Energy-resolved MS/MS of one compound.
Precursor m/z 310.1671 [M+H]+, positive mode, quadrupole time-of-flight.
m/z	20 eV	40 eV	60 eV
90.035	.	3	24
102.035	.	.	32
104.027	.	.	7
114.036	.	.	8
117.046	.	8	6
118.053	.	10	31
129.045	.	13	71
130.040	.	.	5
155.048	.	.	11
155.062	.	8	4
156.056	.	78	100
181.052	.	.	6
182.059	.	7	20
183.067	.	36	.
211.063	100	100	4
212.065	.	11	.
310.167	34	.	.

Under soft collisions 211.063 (C11H7N4O+) leads; under hard collisions 156.056 (C9H6N3+) leads.
Question: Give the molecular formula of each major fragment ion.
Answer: 211.063 C11H7N4O+; 183.067 C10H7N4+; 156.056 C9H6N3+; 155.048 C11H7O+; 90.035 C6H4N+
Question: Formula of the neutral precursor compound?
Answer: C17H19N5O
Question: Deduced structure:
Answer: C=C(C)CN(CC)C(=O)c1ccc(-n2ncc(C#N)c2N)cc1
